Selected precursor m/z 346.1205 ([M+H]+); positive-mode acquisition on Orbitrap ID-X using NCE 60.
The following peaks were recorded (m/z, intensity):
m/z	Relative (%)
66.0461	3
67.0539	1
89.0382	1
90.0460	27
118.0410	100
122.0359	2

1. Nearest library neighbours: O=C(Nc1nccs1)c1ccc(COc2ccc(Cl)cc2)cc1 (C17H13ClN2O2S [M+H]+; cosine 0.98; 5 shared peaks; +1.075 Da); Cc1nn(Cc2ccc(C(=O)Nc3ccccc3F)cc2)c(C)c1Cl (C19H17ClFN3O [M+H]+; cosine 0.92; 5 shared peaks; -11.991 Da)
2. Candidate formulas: C19H20ClNO3 (+0.2 ppm), C10H16FN9O2S (+0.2 ppm), C12H19F4N3O2S (-0.5 ppm); 36 CHNOPSFCl formulas within 5 ppm
3. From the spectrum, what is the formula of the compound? C19H20ClNO3
4. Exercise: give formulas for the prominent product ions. 90.0460 C7H6+; 66.0461 C5H6+
5. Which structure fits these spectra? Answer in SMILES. O=C(NCC1CCCO1)c1ccc(COc2ccc(Cl)cc2)cc1
